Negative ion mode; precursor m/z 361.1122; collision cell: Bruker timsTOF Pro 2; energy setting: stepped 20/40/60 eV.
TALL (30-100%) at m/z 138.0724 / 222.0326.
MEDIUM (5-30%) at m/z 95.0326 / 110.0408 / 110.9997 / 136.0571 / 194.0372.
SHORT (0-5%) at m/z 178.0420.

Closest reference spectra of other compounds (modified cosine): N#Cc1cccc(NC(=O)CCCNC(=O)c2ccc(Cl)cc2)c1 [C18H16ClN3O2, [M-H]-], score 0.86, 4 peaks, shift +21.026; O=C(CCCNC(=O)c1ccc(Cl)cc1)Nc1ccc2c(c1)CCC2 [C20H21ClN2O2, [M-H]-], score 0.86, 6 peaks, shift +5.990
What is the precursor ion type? [M-H]-
Possible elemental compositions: C19H20ClFN2O2 (-0.7 ppm), C14H17F3N4O4 (-2.0 ppm), C12H19FN6O4S (+6.1 ppm), C23H22S2 (+8.8 ppm); 108 CHNOPSFCl formulas within 10 ppm
MolecularFormula: C19H20ClFN2O2
Index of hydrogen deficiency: 10
What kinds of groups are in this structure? amide, benzene ring, aryl fluoride, aryl chloride
Predicted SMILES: CCN(C(=O)CCCNC(=O)c1ccc(Cl)cc1)c1ccc(F)cc1
